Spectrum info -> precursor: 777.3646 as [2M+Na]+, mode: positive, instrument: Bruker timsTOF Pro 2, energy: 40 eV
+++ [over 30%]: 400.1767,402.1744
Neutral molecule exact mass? 377.1870. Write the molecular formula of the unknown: C20H28ClN3O2.
